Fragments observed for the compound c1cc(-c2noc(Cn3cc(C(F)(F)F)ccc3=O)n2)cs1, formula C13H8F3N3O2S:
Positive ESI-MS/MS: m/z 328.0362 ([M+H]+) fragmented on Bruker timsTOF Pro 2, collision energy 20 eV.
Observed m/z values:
Big peaks (30-100%)	176.033 [C7H5F3NO+], 204.027
Mid-size peaks (5-30%)	148.037 [C6H5F3N+]
CCS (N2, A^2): 167.6
